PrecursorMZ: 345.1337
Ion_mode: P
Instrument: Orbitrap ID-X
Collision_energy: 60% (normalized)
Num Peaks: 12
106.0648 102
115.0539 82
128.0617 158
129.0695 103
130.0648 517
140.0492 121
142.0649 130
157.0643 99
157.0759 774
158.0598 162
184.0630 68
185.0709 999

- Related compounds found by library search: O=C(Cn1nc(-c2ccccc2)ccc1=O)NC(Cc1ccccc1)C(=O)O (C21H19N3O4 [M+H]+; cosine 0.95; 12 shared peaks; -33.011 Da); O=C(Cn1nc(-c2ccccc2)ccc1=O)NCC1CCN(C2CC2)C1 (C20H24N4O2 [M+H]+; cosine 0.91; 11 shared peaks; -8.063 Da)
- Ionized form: [M+H]+
- Candidate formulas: C17H22F2O3S (+1.9 ppm), C20H16N4O2 (-2.6 ppm), C12H18ClFN8O (-3.5 ppm), C12H23ClF2N4OS (+4.4 ppm); 36 CHNOPSFCl formulas within 5 ppm
- Best-fit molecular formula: C20H16N4O2
- What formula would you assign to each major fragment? 185.0709 C11H9N2O+, 184.0630 C11H8N2O+, 158.0598 C10H8NO+, 157.0759 C10H9N2+
- Ring/double-bond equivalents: 15
- Assigned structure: Cc1cccc(-c2noc(Cn3nc(-c4ccccc4)ccc3=O)n2)c1
